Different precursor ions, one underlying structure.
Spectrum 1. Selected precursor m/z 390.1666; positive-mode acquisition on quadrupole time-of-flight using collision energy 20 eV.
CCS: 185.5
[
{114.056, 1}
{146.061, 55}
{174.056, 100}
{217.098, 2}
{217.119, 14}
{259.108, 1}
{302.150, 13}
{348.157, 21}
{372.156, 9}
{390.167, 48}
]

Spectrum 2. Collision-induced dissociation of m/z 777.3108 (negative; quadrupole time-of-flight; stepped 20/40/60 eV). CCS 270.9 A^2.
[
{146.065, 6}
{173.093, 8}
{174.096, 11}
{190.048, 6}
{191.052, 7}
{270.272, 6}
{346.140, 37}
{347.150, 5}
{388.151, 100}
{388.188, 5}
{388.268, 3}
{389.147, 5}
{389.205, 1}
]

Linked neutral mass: 389.1593 from 390.1666 as [M+H]+, 389.1590 from 777.3108 as [2M-H]-
formula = C19H23N3O6
fragments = from the [M+H]+ precursor, 348.157 C17H22N3O5+, 302.150 C16H20N3O3+, 217.119 C9H17N2O4+, 174.056 C10H8NO2+, 146.061 C9H8NO+
smiles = CC(=O)N(CC(=O)O)CC1CN(C(=O)CN2Cc3ccccc3C2=O)CCO1
